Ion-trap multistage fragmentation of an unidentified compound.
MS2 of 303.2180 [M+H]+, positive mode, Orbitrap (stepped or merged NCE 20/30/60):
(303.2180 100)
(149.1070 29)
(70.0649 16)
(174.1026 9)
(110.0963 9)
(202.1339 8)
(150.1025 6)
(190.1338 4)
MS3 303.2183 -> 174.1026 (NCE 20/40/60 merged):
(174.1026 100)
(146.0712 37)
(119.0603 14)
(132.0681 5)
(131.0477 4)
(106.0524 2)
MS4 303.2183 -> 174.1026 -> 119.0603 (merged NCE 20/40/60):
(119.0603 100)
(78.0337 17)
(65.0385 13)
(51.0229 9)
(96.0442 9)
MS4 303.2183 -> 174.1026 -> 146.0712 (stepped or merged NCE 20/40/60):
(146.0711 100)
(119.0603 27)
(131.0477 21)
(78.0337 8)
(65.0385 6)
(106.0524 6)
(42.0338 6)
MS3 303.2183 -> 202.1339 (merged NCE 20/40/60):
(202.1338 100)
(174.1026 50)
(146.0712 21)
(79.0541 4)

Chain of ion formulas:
C17H27N4O+ -(C7H15NO)-> C10H12N3+ -(C3H5N)-> C7H7N2+
C17H27N4O+ -(C7H15NO)-> C10H12N3+ -(C2H4)-> C8H8N3+
C17H27N4O+ -(C5H11NO)-> C12H16N3+
{"formula": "C17H26N4O", "smiles": "C1CCCc2ncnc(NC3CCN(C4CCOCC4)C3)c21"}
